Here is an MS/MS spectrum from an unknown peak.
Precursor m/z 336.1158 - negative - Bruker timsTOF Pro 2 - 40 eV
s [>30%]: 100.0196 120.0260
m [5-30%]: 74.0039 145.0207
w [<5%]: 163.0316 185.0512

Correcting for [M-H]-, the parent compound comes out at 336.1158 + 1.0073 = 337.1231 Da.
Entry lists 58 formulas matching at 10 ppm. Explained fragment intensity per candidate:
C12H16FN9S -0.8 ppm, 100%
C19H16FN3O2 +1.3 ppm, 100%
C16H17F2N3O3 -2.1 ppm, 100%
C14H17ClFN7 +3.8 ppm, 100%
Fragment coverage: C19H16FN3O2 equals C12H16FN9S. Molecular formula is C19H16FN3O2 (+1.3 ppm, RDBE 13).
So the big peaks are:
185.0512 C11H6FN2-, loss of C8H9NO2
145.0207 C8H2FN2-, loss of C11H13NO2
120.0260 C7H3FN-, loss of C12H12N2O2
100.0196 C7H2N-, loss of C12H13FN2O2
Pretty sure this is N#Cc1cc(C(=O)NC2CCC(=O)NC2c2ccccc2)ccc1F - formula checks out as C19H16FN3O2.
